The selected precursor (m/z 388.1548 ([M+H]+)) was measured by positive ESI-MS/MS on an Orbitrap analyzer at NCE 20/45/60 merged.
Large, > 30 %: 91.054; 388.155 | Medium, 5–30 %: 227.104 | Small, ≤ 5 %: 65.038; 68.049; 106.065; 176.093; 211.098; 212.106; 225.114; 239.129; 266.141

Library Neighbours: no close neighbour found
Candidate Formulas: C9H22F5N7O2S (-0.2 ppm), C17H21N7O2S (-0.6 ppm), C11H27Cl2N9S (-3.1 ppm), C16H25F4NO3S (-4.1 ppm); 50 CHNOPSFCl formulas within 5 ppm
Formula: C17H21N7O2S
Precursor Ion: C17H22N7O2S+
Diagnostic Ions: 91.054 = benzyl/tropylium
Name: 1-{3-BENZYL-3H-[1,2,3]TRIAZOLO[4,5-D]PYRIMIDIN-7-YL}-4-(ETHANESULFONYL)PIPERAZINE
Smiles: CCS(=O)(=O)N1CCN(c2ncnc3c2nnn3Cc2ccccc2)CC1
